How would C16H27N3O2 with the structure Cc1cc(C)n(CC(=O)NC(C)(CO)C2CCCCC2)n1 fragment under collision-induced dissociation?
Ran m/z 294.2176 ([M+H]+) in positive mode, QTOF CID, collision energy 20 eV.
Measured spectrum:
{"mz_values": [81.070,109.076,123.117,136.088,140.144,154.098,155.082,276.208,294.218], "intensity_values": [3,14,6,20,20,93,11,100,20], "annotation": ["C6H9+","C6H9N2+","C9H15+","C7H10N3+","C9H18N+","C7H12N3O+","","C16H26N3O+","C16H28N3O2+"]}
